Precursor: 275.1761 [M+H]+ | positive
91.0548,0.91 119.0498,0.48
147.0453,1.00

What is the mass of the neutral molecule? 274.1681
Top-ranked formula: C16H22N2O2
Fragment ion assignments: 147.0453 C9H7O2+; 119.0498 C8H7O+; 91.0548 C7H7+
Proposed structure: CNCC1CCCN(C(=O)c2ccc3c(c2)CCO3)C1
Instrument: Bruker timsTOF Pro 2
Collision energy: 60 eV
CCS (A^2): 167.4
